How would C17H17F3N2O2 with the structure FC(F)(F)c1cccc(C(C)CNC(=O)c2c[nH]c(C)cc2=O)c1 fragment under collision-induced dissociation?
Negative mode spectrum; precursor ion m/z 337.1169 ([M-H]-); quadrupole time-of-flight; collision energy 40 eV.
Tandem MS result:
strong (>30%): 108.045 [C6H6NO-] 151.051 [C7H7N2O2-]
medium (5-30%): 107.037 [C6H5NO-] 133.041 [C7H5N2O-] 135.032 [C7H5NO2-] 163.051 [C8H7N2O2-] 164.059 [C8H8N2O2-] 173.058 [C9H8F3-] 337.116 [C17H16F3N2O2-]
weak (<5%): 121.054 171.042 [C9H6F3-]
